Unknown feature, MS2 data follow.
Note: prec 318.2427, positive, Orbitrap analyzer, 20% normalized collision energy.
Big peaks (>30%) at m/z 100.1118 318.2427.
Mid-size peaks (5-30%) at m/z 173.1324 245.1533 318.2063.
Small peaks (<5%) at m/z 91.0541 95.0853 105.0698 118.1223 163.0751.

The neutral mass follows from [M+H]+ as 318.2427 - 1.0073 = 317.2354 Da.
Within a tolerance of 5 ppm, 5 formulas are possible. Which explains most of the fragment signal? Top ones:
C20H31NO2 -0.2 ppm, 100%
C13H31N7S -2.3 ppm, 68%
C17H32FNO3 -3.8 ppm, 44%
C13H28FN7O +4.7 ppm, 44%
The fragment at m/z 118.1223 argues against C13H31N7S, since only C20H31NO2 gives a fit, namely C6H16NO+.
C20H31NO2 was retained as the molecular formula: -0.2 ppm, RDBE 6, best fragment agreement.
Explaining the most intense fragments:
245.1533 C16H21O2+, loss of diethylamine (C4H11N)
173.1324 C13H17+, loss of C7H15NO2
163.0751 C10H11O2+, loss of C10H21N
105.0698 C8H9+, loss of C12H23NO2
100.1118 C6H14N+, loss of C14H18O2
91.0541 C7H7+, loss of C13H25NO2; benzyl/tropylium
Assign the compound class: Benzene and substituted derivatives
Matched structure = drofenine, C20H31NO2, CCN(CC)CCOC(=O)C(c1ccccc1)C1CCCCC1
This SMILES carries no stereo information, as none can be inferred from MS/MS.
